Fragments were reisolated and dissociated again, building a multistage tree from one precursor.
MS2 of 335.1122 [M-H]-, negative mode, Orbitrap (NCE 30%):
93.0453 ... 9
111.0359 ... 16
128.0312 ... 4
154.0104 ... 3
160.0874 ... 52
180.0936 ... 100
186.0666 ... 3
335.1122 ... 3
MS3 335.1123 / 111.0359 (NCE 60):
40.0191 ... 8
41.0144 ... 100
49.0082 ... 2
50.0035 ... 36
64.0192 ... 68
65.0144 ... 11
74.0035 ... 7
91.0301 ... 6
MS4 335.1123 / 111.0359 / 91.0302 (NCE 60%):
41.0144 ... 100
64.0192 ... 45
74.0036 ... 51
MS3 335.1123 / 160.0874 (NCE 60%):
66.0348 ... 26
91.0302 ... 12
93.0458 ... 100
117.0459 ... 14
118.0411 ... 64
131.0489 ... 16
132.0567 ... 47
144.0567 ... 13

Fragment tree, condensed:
C16H14F3N4O-, minus C11H10F2N2O gives C5H4FN2-, minus FH gives C5H3N2-
C16H14F3N4O-, minus C7H4F3NO gives C9H10N3-
1. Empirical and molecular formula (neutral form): C16H15F3N4O
2. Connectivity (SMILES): O=C(Nc1cc(F)cc(F)c1)N1CCN(c2ncccc2F)CC1
